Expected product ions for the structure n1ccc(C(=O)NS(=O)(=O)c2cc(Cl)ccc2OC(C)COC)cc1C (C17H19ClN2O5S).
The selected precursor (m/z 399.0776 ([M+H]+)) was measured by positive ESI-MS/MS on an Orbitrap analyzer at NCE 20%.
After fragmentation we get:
399.077:85 327.020:65 263.014:6 217.028:100 174.961:3 138.055:3 137.071:43 120.044:8 119.060:32 73.065:94 45.033:4
